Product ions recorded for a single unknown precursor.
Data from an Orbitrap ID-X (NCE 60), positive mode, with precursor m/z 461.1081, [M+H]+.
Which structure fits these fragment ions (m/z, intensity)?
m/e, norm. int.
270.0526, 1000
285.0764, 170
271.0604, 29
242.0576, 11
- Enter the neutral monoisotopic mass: 460.1006
- Assign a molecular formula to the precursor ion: C22H21O11+
- Top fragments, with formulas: 285.0764 C16H13O5+; 270.0526 C15H10O5+
- Annotate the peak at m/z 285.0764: C16H13O5+
- Which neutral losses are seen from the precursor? C6H8O6 (an anhydro-hexuronic acid) to 285.0764
- Provide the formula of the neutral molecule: C22H20O11
- Ring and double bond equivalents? 13
- Which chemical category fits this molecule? Flavonoids / Flavonoid glycosides
- Metabolite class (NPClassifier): Shikimates and Phenylpropanoids > Flavonoids > Flavones
- Identify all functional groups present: carboxylic acid; phenol; alcohol; methoxy; glycoside; benzene ring
- What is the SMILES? COc1c(OC2OC(C(=O)O)C(O)C(O)C2O)cc(O)c2c(=O)cc(-c3ccccc3)oc12
- Compound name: Wogonoside
- From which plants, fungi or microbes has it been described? Scutellaria baicalensis, Scutellaria comosa and others
